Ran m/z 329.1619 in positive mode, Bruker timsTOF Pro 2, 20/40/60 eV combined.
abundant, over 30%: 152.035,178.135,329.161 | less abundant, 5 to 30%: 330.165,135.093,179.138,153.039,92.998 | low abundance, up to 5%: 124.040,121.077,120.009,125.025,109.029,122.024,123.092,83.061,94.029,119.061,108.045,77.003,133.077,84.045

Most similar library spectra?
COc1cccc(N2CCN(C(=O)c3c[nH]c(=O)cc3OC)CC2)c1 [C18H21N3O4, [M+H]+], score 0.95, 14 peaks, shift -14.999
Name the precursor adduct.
[M+H]+
Formula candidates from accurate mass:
C12H23F3N4OS (+0.5 ppm), C9H22ClFN8O2 (+2.4 ppm), C17H20N4O3 (+3.3 ppm), C14H21F5N2O (-8.5 ppm); 43 CHNOPSFCl formulas within 10 ppm
Identify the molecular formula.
C17H20N4O3
Translate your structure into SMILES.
COc1cc(=O)[nH]cc1C(=O)N1CCN(c2cnccc2C)CC1
Compound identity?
4-methoxy-5-[4-(4-methylpyridin-3-yl)piperazine-1-carbonyl]-1,2-dihydropyridin-2-one
